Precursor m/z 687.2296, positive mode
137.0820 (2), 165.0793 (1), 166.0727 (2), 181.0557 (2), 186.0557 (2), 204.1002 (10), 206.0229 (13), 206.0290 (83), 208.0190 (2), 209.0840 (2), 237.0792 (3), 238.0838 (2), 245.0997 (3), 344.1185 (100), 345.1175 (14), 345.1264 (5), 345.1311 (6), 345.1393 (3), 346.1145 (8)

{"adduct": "[2M+H]+", "formula": "C16H17N5O2S", "precursor_ion": "C32H35N10O4S2+", "smiles": "Cc1ccc(-c2nc(C)c(C(=O)N3CCn4c(C)nnc4C3)s2)o1", "instrument": "Bruker timsTOF Pro 2", "collision_energy": "60 eV", "ccs": "246.7"}
